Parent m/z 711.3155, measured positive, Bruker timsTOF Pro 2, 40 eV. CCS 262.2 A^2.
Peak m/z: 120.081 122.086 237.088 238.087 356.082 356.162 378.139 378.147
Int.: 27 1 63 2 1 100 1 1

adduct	[2M+H]+
formula	C19H21N3O4
smiles	Cc1ccc(N2CC(C(=O)N3CC(c4cc(CO)on4)C3)CC2=O)cc1
